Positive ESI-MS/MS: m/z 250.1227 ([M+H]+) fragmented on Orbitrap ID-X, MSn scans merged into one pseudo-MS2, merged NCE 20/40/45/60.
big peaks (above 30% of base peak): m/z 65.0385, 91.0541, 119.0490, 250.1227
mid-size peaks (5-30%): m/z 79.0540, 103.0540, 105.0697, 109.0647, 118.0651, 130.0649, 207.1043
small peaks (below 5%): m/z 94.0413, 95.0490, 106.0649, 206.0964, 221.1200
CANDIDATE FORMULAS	C17H15NO (+0.2 ppm), C9H17ClFN5 (-0.9 ppm), C7H13F2N7O (+1.8 ppm); 6 CHNOPSFCl formulas within 5 ppm
FORMULA	C17H15NO
PRECURSOR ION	C17H16NO+
FRAGMENTS	207.1043 C15H13N+; 130.0649 C9H8N+; 118.0651 C8H8N+; 91.0541 C7H7+; 79.0540 C6H7+
SMILES	Cc1ccc(-c2cc(-c3ccc(C)cc3)on2)cc1
NAME	3,5-bis(4-methylphenyl)isoxazole
